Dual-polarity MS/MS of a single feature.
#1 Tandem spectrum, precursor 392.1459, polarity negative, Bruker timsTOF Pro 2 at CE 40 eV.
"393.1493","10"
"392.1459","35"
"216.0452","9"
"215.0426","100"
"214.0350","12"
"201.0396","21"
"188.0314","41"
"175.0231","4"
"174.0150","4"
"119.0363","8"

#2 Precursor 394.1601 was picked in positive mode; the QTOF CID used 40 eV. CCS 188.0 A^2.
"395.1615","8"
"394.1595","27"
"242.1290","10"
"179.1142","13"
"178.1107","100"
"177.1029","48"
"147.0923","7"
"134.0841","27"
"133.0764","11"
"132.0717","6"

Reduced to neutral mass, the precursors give 393.1532 from 392.1459 as [M-H]-; 393.1528 from 394.1601 as [M+H]+.
Candidate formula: C17H18F3N7O. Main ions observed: from the [M+H]+ precursor, 177.1029 C10H13N2O+; 133.0764 C8H9N2+. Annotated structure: Cc1cc(NCc2ccnc(N3CCOCC3)c2)n2nc(C(F)(F)F)nc2n1.
